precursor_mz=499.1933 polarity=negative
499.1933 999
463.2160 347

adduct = [M+Cl]-
neutral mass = 464.2258
candidate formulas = C15H32ClF3N8O3 (+0.2 ppm), C18H40Cl2FN4O2P (-2.4 ppm), C21H36O11 (-4.0 ppm); 92 CHNOPSFCl formulas within 5 ppm
formula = C21H36O11
precursor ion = C21H36ClO11-
smiles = CC12CCC(C(OC3OC(COC4OCC(O)(CO)C4O)C(O)C(O)C3O)C1)C(C)(C)O2
instrument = Orbitrap ID-X
collision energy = NCE 20/30/60 merged
